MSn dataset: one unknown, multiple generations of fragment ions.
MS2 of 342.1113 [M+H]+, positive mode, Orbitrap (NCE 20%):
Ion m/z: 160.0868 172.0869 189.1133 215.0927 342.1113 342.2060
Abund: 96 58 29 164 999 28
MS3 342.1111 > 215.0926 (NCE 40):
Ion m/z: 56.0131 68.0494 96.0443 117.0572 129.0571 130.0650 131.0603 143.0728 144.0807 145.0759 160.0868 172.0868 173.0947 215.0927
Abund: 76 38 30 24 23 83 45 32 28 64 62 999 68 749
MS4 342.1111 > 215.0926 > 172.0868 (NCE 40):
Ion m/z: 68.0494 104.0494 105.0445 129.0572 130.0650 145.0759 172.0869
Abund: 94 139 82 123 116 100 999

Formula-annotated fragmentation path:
C17H17ClN5O+ -(C6H6ClN)-> C11H11N4O+ -(CHNO)-> C10H10N3+
Q: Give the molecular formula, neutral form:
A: C17H16ClN5O
Q: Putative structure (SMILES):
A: C(=O)(NCc1cc(-c2ccccn2)nn1C)Nc1ccccc1Cl
